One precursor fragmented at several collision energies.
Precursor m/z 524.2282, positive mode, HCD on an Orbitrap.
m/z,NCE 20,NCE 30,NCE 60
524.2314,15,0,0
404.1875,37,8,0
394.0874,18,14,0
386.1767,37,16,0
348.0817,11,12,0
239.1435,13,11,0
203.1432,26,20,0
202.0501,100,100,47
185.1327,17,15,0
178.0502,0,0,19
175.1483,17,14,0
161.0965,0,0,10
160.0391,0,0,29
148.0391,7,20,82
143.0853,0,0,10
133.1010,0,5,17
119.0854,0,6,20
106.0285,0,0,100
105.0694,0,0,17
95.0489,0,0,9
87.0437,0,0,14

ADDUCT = [M+H-H2O]+
FRAGMENTS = 404.1875 C25H26NO4+, 386.1767 C25H24NO3+, 203.1432 C14H19O+, 202.0501 C11H8NO3+, 161.0965 C11H13O+, 160.0391 C9H6NO2+, 133.1010 C10H13+, 119.0854 C9H11+
FORMULA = C29H35NO9
CLASS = Steroid lactones
SMILES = C12C(O)c3c(cc(-c4cccnc4)oc3=O)OC1(C)C(O)CC1C(C)(COC(C)=O)C(OC(C)=O)CCC12C
NAME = 7-deacetylpyripyropene A
REPORTED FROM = Neosartorya pseudofischeri, Aspergillus fumigatus, Aspergillus fischeri
